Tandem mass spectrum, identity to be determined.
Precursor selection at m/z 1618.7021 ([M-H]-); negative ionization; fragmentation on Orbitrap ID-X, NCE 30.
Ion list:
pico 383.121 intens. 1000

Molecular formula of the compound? C72H101N17O26. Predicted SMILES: CCCCCCCCCC(=O)NC(Cc1c[nH]c2ccccc12)C(=O)NC(CC(N)=O)C(=O)NC(CC(=O)O)C(=O)NC1C(=O)NCC(=O)NC(CCCN)C(=O)NC(CC(=O)O)C(=O)NC(C)C(=O)NC(CC(=O)O)C(=O)NCC(=O)NC(CO)C(=O)NC(C(C)CC(=O)O)C(=O)NC(CC(=O)c2ccccc2N)C(=O)OC1C. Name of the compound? Daptomycin.
